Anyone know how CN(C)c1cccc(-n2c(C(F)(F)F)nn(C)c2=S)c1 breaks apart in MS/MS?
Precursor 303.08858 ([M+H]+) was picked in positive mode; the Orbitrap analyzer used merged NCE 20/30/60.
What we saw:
303.08873 999 C12H14F3N4S+
121.08819 886
120.08033 547 C8H10N+
62.01813 173
105.05693 109
79.05376 84 C6H7+
42.03367 71 C2H4N+
95.04878 68
91.05373 66 C7H7+
288.06574 62 C11H11F3N4S+
137.01132 57
63.02153 54
46.99485 38
61.01037 35
